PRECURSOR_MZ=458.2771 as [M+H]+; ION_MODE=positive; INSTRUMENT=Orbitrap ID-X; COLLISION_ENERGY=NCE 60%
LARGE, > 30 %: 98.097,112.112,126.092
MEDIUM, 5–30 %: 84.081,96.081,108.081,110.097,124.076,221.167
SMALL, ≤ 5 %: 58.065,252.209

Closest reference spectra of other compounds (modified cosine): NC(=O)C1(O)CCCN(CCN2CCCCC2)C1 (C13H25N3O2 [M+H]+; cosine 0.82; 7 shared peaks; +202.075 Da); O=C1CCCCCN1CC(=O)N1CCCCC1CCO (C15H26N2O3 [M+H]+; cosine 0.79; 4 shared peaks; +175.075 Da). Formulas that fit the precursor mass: C20H42F2N3O2PS (-1.1 ppm), C24H35N5O4 (+2.0 ppm), C24H35F4N3O (-3.9 ppm); 44 CHNOPSFCl formulas within 5 ppm. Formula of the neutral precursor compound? C24H35N5O4. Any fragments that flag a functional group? 84.081 = tetrahydropyridinium (piperidine type). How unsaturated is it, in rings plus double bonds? 10. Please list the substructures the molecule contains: amide; methoxy; tertiary amine; benzene ring; piperidine; pyrrolidine. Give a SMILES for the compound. CCN1CCCC1CNC(=O)C1CCN(Cc2nc(-c3ccc(OC)c(OC)c3)no2)CC1.
